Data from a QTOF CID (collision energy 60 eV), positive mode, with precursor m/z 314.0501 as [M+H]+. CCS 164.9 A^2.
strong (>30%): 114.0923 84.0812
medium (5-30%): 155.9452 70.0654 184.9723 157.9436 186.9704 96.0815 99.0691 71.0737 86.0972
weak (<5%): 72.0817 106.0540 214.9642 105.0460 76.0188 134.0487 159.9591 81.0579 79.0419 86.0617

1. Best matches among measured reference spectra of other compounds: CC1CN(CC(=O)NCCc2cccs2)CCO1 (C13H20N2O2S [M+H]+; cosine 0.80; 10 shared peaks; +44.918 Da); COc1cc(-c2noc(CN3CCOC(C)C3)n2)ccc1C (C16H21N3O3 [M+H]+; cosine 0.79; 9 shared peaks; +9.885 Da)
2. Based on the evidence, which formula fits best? C12H16BrN3O2
3. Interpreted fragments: 184.9723 C6H6BrN2+; 155.9452 C5H3BrN+; 114.0923 C6H12NO+; 99.0691 C5H9NO+; 96.0815 C6H10N+; 84.0812 C5H10N+; 71.0737 C4H9N+; 70.0654 C4H8N+
4. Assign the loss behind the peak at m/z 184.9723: C6H11NO2
5. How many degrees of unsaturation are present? 6
6. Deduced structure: CC1CN(CC(=O)Nc2ccc(Br)cn2)CCO1
7. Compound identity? N-(5-bromopyridin-2-yl)-2-(2-methylmorpholin-4-yl)acetamide
